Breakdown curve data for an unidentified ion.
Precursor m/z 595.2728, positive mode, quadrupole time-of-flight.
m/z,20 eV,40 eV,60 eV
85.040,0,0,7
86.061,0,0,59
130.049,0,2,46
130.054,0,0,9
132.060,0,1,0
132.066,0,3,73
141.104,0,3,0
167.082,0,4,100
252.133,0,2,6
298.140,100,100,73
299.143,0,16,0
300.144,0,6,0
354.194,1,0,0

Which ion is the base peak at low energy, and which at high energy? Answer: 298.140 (C13H20N3O5+) and 167.082 (C8H11N2O2+), respectively.
1. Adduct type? [2M+H]+
2. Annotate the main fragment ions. 298.140 C13H20N3O5+; 167.082 C8H11N2O2+; 132.066 C5H10NO3+; 130.049 C5H8NO3+; 86.061 C4H8NO+
3. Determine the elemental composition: C13H19N3O5
4. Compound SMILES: C1(C(=O)O)CN(C(=O)Nc2cc(C(C)(C)C)on2)CCO1
